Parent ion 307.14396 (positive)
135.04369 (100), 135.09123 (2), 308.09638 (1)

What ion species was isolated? [M+H-H2O]+. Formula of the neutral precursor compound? C19H20N2O3. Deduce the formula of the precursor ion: C19H19N2O2+. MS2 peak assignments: 135.04369 C8H7O2+. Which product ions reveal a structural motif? 135.04369 = methylenedioxybenzyl or methoxybenzoyl. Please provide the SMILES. CCC1=NN(C(=O)c2ccc(OC)cc2)C(O)(c2ccccc2)C1. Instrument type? Orbitrap ID-X. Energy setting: NCE 15%.
